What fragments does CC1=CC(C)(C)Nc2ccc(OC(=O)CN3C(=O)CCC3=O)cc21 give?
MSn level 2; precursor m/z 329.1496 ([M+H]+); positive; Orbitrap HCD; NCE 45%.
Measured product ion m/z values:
329.1505	3	C18H21N2O4+
190.1225	100	C12H16NO+
174.0912	3	C11H12NO+
172.1122	3	C12H14N+
148.0754	10	C9H10NO+
130.0495	12	C5H8NO3+
112.0389	58	C5H6NO2+
84.0440	32	C4H6NO+
